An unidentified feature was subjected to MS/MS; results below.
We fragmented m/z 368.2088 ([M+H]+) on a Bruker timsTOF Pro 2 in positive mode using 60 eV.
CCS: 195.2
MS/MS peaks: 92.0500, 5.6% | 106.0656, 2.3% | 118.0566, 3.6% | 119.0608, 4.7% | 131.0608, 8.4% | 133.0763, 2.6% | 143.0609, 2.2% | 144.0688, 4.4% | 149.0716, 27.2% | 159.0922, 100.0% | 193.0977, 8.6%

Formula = C20H25N5O2
Smiles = CC1Cc2c(C(=O)NCCc3nc4ccccc4n3C)nn(C)c2C(C)O1
